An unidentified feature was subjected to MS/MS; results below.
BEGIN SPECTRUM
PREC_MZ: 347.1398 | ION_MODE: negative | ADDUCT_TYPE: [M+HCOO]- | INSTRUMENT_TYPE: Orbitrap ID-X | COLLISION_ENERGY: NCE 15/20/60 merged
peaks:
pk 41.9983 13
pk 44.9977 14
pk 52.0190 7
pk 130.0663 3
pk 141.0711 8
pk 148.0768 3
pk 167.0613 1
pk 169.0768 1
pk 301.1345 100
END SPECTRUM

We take [M+HCOO]-, so the intact neutral weighs 347.1398 - 44.9982 = 302.1416 Da.
Formula: C20H18N2O, -1.0 ppm, RDBE 13 (one of 16 candidates at 5 ppm).
Formulas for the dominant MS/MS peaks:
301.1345 C20H17N2O-, loss of formic acid from the adduct (CH2O2)
52.0190 C3H2N-, loss of C18H17NO3
41.9983 CNO-, loss of C20H19NO2; cyanate
Best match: N'-(1-naphthylmethylene)-3-phenylpropanohydrazide (C20H18N2O), SMILES c1(CCC(=O)NN=Cc2cccc3ccccc23)ccccc1
